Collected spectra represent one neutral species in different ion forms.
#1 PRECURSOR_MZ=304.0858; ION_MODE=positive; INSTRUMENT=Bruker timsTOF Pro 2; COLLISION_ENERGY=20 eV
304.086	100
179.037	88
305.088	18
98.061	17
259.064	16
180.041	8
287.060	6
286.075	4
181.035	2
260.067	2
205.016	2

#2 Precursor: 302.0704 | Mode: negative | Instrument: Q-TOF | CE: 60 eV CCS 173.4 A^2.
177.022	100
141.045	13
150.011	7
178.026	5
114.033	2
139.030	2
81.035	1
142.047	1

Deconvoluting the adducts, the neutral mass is 303.0785 from 304.0858 as [M+H]+; 303.0777 from 302.0704 as [M-H]-.
{"formula": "C15H14ClN3O2", "fragments": "from the [M+H]+ precursor, 287.060 C15H12ClN2O2+, 286.075 C15H13ClN3O+, 259.064 C14H12ClN2O+, 179.037 C9H8ClN2+, 98.061 C5H8NO+", "smiles": "O=C1CCCC(C(=O)Nc2ccc3ccc(Cl)cc3n2)N1"}
